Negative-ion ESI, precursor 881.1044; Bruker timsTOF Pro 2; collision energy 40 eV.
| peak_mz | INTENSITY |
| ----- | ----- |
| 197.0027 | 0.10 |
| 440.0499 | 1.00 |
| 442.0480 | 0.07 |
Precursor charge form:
[2M-H]-
Neutral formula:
C19H15N5O4S2
Candidate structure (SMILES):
n1sc2c(=O)n(CC(=O)Nc3cccc(S(N)(=O)=O)c3)cnc2c1-c1ccccc1
Which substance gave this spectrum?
2-{7-oxo-3-phenyl-6H,7H-[1,2]thiazolo[4,5-d]pyrimidin-6-yl}-N-(3-sulfamoylphenyl)acetamide
